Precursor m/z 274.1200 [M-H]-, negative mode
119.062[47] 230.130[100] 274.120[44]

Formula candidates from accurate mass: C14H17N3O3 (+1.0 ppm), C12H19F2N3S (+1.8 ppm), C12H22NO4P (-5.0 ppm); 17 CHNOPSFCl formulas within 10 ppm
Assigned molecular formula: C14H17N3O3
Give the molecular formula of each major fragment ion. 230.130 C13H16N3O-, 119.062 C7H7N2-
SMILES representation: O=C(O)C1CCCN(C(=O)c2cncnc2C2CC2)C1
Which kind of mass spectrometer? Bruker timsTOF Pro 2
Energy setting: 20 eV
CCS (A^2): 165.1
